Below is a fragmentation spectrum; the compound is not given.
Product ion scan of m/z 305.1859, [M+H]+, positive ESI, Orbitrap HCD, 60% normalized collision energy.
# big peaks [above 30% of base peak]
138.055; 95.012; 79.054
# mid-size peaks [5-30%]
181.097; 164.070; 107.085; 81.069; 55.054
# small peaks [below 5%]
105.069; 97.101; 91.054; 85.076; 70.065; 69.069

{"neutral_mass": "304.1787", "precursor_ion": "C17H25N2O3+", "fragments": "181.097 C9H13N2O2+; 164.070 C9H10NO2+; 138.055 C7H8NO2+; 107.085 C8H11+; 95.012 C5H3O2+; 81.069 C6H9+; 79.054 C6H7+; 55.054 C4H7+", "formula": "C17H24N2O3", "rdbe": "7", "groups": "amide, piperazine, furan", "smiles": "C1CN(C(=O)c2ccco2)CCN1C(=O)CCC1CCCC1"}
